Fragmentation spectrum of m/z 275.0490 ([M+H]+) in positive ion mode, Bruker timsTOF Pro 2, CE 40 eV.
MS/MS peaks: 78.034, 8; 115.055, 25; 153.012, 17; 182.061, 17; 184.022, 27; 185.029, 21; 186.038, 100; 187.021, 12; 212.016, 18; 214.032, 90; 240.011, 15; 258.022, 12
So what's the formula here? C13H10N2O3S. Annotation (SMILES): c1(Sc2ncccc2C(N)=O)ccc(C(=O)O)cc1.
